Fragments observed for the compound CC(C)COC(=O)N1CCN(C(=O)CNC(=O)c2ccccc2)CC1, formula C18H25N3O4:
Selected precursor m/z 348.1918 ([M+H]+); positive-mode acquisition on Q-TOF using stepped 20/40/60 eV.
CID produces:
**abundant (30-100%)** 87.092, 105.034, 187.145
**less abundant (5-30%)** 77.039, 131.082, 134.060, 162.056
